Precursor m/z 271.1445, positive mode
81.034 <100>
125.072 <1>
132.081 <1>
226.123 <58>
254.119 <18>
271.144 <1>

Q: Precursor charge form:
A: [M+H]+
Q: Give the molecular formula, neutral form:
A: C16H18N2O2
Q: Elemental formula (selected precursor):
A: C16H19N2O2+
Q: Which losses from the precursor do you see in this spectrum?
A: H3N (ammonia) to 254.119, CH3NO (formamide (or NH3 + CO)) to 226.123
Q: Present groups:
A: amide, primary amine, benzene ring, furan
Q: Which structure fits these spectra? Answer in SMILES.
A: CC1c2ccccc2CCN1C(=O)c1ccc(CN)o1
Q: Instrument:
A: Bruker timsTOF Pro 2
Q: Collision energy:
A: 20 eV
Q: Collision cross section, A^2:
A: 220.3
